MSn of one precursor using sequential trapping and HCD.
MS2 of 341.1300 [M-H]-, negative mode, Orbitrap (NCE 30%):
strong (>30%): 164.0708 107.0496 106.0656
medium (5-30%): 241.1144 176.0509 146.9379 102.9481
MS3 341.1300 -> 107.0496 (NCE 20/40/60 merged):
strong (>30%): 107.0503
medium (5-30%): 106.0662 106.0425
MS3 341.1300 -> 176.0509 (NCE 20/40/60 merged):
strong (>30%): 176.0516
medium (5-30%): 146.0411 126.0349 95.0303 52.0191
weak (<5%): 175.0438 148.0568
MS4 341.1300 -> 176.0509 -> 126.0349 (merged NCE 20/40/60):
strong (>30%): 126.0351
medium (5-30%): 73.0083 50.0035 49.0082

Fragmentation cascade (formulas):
C19H18FN2O3- -(C12H11FN2O2)-> C7H7O-
Q: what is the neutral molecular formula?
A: C19H19FN2O3
Q: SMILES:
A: Cc1ccccc1OCC(=O)NC1CC(=O)N(c2ccc(F)cc2)C1
